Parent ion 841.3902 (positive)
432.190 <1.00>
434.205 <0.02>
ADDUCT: [2M+Na]+
FORMULA: C23H27N3O4
FRAGMENTS: 432.190 C23H27N3NaO4+
INSTRUMENT: Bruker timsTOF Pro 2
COLLISION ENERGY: 20 eV
CCS: 286.6
